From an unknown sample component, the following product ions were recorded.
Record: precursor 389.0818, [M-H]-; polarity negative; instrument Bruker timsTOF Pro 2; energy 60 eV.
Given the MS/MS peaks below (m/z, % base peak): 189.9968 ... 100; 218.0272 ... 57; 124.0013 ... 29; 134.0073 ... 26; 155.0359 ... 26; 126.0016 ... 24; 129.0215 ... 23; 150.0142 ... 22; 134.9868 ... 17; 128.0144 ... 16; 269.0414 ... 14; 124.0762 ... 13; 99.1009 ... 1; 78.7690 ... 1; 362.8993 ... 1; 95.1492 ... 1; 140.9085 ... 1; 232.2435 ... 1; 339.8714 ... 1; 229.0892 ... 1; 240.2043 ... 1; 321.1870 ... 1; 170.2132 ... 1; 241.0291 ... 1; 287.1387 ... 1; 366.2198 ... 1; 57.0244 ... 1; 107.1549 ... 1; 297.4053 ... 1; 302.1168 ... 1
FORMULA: C18H18N2O6S
GROUPS: carboxylic acid, amide, benzene ring, morpholine, thiazole
SMILES: O=C(O)CC1COCCN1C(=O)c1csc(-c2ccc3c(c2)OCCO3)n1
